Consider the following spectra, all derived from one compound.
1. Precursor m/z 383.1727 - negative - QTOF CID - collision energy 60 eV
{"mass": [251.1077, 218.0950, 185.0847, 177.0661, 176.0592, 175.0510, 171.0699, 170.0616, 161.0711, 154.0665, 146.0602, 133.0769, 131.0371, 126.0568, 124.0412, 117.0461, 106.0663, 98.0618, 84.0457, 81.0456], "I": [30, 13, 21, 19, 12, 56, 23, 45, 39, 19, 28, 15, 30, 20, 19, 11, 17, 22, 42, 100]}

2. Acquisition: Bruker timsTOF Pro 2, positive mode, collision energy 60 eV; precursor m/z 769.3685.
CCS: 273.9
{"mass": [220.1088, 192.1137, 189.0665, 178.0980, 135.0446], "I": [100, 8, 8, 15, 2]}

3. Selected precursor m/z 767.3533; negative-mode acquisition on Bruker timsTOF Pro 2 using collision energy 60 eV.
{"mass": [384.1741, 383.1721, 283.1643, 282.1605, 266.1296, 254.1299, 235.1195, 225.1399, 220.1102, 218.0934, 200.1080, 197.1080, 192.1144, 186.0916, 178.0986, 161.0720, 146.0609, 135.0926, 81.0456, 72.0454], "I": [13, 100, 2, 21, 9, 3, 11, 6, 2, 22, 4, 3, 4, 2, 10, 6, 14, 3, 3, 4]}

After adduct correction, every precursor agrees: 384.1800 from 383.1727 as [M-H]-, 384.1806 from 769.3685 as [2M+H]+, 384.1803 from 767.3533 as [2M-H]-.
formula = C20H24N4O4
fragments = from the [M-H]- precursor, 175.0510 C9H7N2O2-, 170.0616 C11H8NO-, 161.0711 C9H9N2O-, 84.0457 C4H6NO-, 81.0456 C4H5N2-
smiles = CN(Cc1ccc(C(=O)O)cc1)C(=O)C1CCC(=O)N(C)C1c1cnn(C)c1
name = 4-({N-methyl-1-[1-methyl-2-(1-methyl-1H-pyrazol-4-yl)-6-oxopiperidin-3-yl]formamido}methyl)benzoic acid
